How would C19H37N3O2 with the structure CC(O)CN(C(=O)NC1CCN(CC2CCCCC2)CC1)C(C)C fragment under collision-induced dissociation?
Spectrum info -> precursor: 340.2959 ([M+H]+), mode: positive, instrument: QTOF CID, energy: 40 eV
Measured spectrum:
223.1810 ... 1.00 | 180.1757 ... 0.35 |
102.0556 ... 0.15 | 98.0974 ... 0.13 |
127.0873 ... 0.09 | 84.0816 ... 0.04 |
97.1020 ... 0.04 | 84.0450 ... 0.03
CCS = 186.7
